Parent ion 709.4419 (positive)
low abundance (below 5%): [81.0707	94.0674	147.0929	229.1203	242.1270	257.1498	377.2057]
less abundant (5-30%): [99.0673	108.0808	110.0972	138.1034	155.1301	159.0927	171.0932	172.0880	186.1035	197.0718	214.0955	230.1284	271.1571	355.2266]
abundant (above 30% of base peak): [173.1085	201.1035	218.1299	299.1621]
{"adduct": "[2M+H]+", "neutral_mass": "354.2168", "formula": "C19H26N6O", "smiles": "CC(C)(C)n1cc(CNC2CC(=O)N(C3CC3)C2c2cccnc2)nn1", "instrument": "Bruker timsTOF Pro 2", "collision_energy": "60 eV", "ccs": "269.1"}
